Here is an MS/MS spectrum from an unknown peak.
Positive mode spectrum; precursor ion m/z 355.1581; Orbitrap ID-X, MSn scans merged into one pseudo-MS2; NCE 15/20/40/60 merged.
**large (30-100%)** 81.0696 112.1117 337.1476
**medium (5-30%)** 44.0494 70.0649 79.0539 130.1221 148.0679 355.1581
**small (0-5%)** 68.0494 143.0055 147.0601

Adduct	[M+H]+
Neutral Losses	H2O (water) to 337.1476
Formula	C18H24ClFN2O2
Smiles	CN(CC1(O)CCCC1)C(=O)NC1CC(c2ccc(F)c(Cl)c2)C1
